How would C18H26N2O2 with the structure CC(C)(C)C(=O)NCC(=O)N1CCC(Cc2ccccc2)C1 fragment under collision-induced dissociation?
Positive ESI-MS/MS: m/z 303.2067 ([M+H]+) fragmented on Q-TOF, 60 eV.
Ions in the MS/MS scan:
79.055, 2 = C6H7+; 91.055, 100 = C7H7+; 103.055, 6 = C8H7+; 105.070, 20 = C8H9+; 115.055, 14 = C9H7+; 116.062, 6 = C9H8+; 117.070, 46 = C9H9+; 128.062, 5 = C10H8+; 129.069, 9 = C10H9+; 130.078, 13 = C10H10+; 131.085, 13 = C10H11+; 143.085, 5 = C11H11+; 145.102, 14 = C11H13+; 162.128, 19 = C11H16N+
